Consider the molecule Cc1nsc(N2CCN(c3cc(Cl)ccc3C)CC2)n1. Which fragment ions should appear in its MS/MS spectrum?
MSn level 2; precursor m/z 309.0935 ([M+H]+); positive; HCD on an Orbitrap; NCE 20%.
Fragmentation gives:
309.0934 = 1.00
142.0431 = 0.10
168.0578 = 0.03
